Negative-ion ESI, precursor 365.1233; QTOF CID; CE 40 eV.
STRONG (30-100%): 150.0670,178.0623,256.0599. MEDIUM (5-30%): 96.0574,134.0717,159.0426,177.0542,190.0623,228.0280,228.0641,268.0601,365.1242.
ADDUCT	[M-H]-
PRECURSOR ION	C17H16F3N4O2-
FORMULA	C17H17F3N4O2
GROUPS	amide; lactam; benzene ring; pyrazole; trifluoromethyl
SMILES	Cn1nccc1NC(=O)C1CC(=O)N(Cc2cccc(C(F)(F)F)c2)C1
